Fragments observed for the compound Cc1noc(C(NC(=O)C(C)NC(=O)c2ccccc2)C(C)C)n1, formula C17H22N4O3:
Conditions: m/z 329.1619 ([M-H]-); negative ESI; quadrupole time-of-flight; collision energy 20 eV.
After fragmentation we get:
peak_mz	113.0720	120.0449	125.0359	140.0593	141.0670	149.0718	167.0832	174.0563	191.0838	226.1356	245.1302	270.1253	288.1361	329.1622
Intensity	697	57	116	784	485	61	52	457	286	24	699	545	270	1000
ion	-	C7H6NO-	C5H5N2O2-	-	-	C8H9N2O-	C8H11N2O2-	C10H8NO2-	C10H11N2O2-	-	C14H17N2O2-	-	-	C17H21N4O3-
CCS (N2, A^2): 183.8
